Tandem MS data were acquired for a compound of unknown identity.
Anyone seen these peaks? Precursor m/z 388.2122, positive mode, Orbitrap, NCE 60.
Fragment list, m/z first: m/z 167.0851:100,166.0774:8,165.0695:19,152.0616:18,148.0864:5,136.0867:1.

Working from [M+H]+: M = 388.2122 - 1.0073 = 387.2049 Da.
Got 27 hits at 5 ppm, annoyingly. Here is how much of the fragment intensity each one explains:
C22H29NO5 +0.9 ppm, 96%
C23H33NS2 -1.3 ppm, 96%
C12H27F2N7O5 +1.9 ppm, 66%
C23H25N5O -2.5 ppm, 100%
C23H30FNOS +4.4 ppm, 96%
Since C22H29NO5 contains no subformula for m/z 148.0864, and C23H25N5O yields C8H10N3+, the latter is preferred.
best_formula=C23H25N5O ppm_error=-2.5 rdbe=14
Fragment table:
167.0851 C13H11+, loss of C10H15N5O
166.0774 C13H10+, loss of C10H16N5O
165.0695 C13H9+, loss of C10H17N5O
148.0864 C8H10N3+, loss of C15H16N2O
Pieces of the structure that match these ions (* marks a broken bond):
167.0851 *C(c1ccccc1)c1ccccc1
166.0774 *C(c1ccccc1)c1ccccc1
165.0695 *C(c1ccccc1)c1ccccc1
148.0864 *C1CN(c2ccc(C)nn2)C1
Spectrum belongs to 1-(diphenylmethyl)-3-methyl-3-[1-(6-methylpyridazin-3-yl)azetidin-3-yl]urea (C23H25N5O); structure given as Cc1ccc(N2CC(N(C)C(=O)NC(c3ccccc3)c3ccccc3)C2)nn1.
